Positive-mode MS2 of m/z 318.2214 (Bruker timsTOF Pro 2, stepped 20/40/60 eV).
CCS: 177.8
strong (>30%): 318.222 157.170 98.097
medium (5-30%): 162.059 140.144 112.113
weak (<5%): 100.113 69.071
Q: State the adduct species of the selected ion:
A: [M+H]+
Q: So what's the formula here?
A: C15H31N3O2S
Q: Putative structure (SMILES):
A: CC1CCCCN1CCCNS(=O)(=O)CC1CCNCC1
